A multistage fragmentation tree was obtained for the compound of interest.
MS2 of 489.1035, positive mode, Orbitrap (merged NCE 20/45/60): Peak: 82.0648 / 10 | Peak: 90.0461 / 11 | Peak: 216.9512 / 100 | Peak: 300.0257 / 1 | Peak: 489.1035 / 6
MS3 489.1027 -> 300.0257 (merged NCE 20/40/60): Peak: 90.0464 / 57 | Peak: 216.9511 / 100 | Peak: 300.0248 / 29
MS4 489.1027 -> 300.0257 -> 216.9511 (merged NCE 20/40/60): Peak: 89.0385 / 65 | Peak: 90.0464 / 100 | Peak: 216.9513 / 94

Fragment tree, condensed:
C23H26IN2O2+ -(C11H11NO2)-> C12H15IN+ -(C5H9N)-> C7H6I+
ADDUCT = [M+H]+
FORMULA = C23H25IN2O2
SMILES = O=C1CCC(c2ccccc2)(C2CCN(Cc3ccc(I)cc3)CC2)C(=O)N1
NAME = mAChR-IN-1
